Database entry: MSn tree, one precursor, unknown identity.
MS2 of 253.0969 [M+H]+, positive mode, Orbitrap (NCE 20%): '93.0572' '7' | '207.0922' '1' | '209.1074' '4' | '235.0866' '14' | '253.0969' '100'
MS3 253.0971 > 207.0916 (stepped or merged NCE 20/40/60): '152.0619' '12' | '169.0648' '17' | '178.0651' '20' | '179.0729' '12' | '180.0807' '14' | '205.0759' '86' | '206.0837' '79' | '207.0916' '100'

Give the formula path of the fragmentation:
C15H13N2O2+ -(CH2O2)-> C14H11N2+
{"formula": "C15H12N2O2", "smiles": "O=C(O)c1cc2ccccc2n1Cc1ccncc1"}
